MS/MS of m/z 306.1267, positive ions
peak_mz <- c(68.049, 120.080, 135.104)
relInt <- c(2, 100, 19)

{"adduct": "[M+H]+", "formula": "C15H19N3O2S", "precursor_ion": "C15H20N3O2S+", "fragments": "135.104 C9H13N+, 120.080 C8H10N+", "groups": "aniline nitrogen; sulfonamide; benzene ring; imidazole", "smiles": "CCc1cccc(C)c1NS(=O)(=O)c1cnc2n1CCC2", "instrument": "Orbitrap ID-X", "collision_energy": "NCE 60%"}
